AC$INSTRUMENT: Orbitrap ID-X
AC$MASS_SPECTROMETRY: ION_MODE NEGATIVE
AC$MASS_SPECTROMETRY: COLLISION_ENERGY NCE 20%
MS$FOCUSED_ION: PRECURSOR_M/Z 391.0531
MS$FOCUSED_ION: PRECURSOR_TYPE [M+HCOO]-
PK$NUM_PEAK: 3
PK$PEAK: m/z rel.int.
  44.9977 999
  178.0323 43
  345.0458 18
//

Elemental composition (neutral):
C17H15ClN2O2S
SMILES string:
O=C(NCc1ccc(Cl)cc1)NCc1ccc(-c2ccsc2)o1
